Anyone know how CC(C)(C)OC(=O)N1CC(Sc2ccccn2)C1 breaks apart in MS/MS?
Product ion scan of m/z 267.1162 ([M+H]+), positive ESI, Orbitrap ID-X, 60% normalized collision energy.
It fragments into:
56.049,31
74.024,2
82.029,3
96.044,9
100.039,4
106.065,2
111.014,2
112.021,62
117.057,9
136.022,4
138.037,21
150.037,100
167.064,53
193.043,12
211.054,10
